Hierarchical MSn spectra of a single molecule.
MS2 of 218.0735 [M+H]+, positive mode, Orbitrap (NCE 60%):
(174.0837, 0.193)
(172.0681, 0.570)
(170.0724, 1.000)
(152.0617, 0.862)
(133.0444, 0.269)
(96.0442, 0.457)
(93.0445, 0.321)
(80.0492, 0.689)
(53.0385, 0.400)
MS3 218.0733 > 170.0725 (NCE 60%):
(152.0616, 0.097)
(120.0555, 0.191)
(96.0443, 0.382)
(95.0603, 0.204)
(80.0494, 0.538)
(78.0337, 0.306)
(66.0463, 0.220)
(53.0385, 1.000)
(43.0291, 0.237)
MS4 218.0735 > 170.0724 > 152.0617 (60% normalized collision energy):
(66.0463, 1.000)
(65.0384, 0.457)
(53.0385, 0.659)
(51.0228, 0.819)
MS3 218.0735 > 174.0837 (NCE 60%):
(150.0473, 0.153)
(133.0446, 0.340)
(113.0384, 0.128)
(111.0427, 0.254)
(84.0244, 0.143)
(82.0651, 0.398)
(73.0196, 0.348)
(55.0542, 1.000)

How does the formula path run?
C8H10F2N3O2+ -(CHFO)-> C7H9FN3O+ -(H2O)-> C7H7FN3+
C8H10F2N3O2+ -(CO2)-> C7H10F2N3+
Formula	C8H9F2N3O2
Smiles	O=C(O)C1CCc2nnc(C(F)F)n2C1
